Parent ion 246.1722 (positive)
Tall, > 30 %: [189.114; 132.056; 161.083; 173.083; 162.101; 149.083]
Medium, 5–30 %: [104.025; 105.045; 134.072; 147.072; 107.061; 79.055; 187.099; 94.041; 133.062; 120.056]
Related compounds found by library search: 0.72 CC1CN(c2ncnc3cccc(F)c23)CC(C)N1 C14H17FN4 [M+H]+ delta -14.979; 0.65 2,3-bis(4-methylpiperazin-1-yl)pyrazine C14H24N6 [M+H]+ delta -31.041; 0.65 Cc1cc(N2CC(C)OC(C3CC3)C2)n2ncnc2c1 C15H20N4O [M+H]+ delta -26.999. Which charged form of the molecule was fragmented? [M+H]+. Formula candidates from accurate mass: C10H20FN5O (-1.1 ppm), C13H19N5 (+3.6 ppm), C12H24ClN3 (-3.9 ppm), C12H23NO4 (+9.0 ppm). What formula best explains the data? C13H19N5. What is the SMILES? N1C(C)CN(c2cc(C#N)nc(CC)n2)CC1C. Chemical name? 6-[(3R,5S)-3,5-dimethylpiperazin-1-yl]-2-ethylpyrimidine-4-carbonitrile. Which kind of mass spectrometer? Bruker timsTOF Pro 2. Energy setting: 40 eV. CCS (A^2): 164.8.
